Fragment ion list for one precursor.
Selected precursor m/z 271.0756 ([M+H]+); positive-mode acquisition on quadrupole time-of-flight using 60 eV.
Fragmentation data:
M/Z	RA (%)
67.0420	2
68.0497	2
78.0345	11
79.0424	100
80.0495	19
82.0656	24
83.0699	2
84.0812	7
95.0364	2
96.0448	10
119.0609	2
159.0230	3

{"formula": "C11H14N2O4S", "groups": "carboxylic acid, sulfonamide, pyridine, pyrrolidine", "smiles": "C1CC(C)N(S(=O)(=O)c2cccnc2)C1C(=O)O"}
